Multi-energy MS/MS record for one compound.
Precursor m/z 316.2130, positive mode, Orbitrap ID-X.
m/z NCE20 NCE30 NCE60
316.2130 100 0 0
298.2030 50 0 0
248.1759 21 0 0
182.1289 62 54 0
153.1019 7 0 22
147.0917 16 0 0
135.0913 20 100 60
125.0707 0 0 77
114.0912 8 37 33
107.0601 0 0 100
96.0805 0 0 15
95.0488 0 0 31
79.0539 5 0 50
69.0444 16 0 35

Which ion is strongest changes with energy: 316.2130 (C17H26N5O+) at the low end, 107.0601 (C6H7N2+) at the high end.
Question: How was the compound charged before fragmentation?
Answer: [M+H]+
Question: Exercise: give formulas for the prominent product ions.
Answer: 298.2030 C17H24N5+; 248.1759 C14H22N3O+; 182.1289 C9H16N3O+; 153.1019 C8H13N2O+; 147.0917 C9H11N2+; 135.0913 C8H11N2+; 114.0912 C6H12NO+; 107.0601 C6H7N2+
Question: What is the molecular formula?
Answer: C17H25N5O
Question: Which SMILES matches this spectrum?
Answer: OC1CC(Cn2cccn2)CC1NCc1cc(C2CCC2)[nH]n1
Question: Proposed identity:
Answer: rac-(1R,2R)-2-{[(5-cyclobutyl-1H-pyrazol-3-yl)methyl]amino}-4-[(1H-pyrazol-1-yl)methyl]cyclopentan-1-ol
